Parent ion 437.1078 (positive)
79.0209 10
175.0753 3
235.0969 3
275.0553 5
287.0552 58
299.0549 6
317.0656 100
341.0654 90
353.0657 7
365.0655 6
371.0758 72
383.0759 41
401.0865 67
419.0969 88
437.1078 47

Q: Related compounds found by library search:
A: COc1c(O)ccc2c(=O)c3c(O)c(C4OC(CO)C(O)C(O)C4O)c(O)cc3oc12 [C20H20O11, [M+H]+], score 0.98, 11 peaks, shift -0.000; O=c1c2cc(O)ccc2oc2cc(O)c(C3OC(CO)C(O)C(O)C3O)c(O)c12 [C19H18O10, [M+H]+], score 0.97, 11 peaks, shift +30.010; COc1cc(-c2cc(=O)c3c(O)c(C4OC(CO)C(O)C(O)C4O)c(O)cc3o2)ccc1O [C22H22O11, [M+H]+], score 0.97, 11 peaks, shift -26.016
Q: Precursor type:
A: [M+H]+
Q: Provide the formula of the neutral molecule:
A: C20H20O11
Q: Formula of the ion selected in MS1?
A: C20H21O11+
Q: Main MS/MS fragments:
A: 419.0969 C20H19O10+, 401.0865 C20H17O9+, 383.0759 C20H15O8+, 371.0758 C19H15O8+, 353.0657 C19H13O7+, 341.0654 C18H13O7+, 317.0656 C16H13O7+, 287.0552 C15H11O6+
Q: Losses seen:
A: H2O (water) to 419.0969, H4O2 (two waters) to 401.0865
Q: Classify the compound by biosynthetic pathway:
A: Shikimates and Phenylpropanoids / Xanthones
Q: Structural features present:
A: phenol, alcohol, methoxy, benzene ring
Q: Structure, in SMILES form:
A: COc1cc2c(=O)c3c(O)c(C4OC(CO)C(O)C(O)C4O)c(O)cc3oc2cc1O
Q: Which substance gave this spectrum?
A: 7-O-Methylmangiferin
Q: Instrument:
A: Orbitrap ID-X
Q: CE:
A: 15% (normalized)
